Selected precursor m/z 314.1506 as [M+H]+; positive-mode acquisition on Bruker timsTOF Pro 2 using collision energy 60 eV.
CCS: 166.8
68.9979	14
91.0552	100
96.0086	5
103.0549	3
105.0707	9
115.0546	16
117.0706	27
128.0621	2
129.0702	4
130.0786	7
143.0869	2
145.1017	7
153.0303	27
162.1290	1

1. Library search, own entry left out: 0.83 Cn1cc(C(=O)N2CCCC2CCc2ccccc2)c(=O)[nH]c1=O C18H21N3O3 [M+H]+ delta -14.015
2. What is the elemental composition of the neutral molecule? C17H19N3O3
3. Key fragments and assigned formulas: 153.0303 C6H5N2O3+, 117.0706 C9H9+, 115.0546 C9H7+, 105.0707 C8H9+, 91.0552 C7H7+
4. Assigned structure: Cn1c(=O)[nH]cc(C(=O)N2CCCC2Cc2ccccc2)c1=O
